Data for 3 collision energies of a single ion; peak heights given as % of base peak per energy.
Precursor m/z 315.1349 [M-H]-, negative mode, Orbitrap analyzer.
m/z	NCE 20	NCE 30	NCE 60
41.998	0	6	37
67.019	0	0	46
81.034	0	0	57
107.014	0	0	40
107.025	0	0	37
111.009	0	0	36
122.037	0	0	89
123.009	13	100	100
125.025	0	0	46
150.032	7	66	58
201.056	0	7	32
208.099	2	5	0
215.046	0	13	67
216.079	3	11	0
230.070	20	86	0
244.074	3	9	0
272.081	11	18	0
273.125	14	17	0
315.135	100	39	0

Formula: C17H20N2O4
Smiles: COc1cc(C(=O)NN=Cc2ccc(C)o2)ccc1OC(C)C
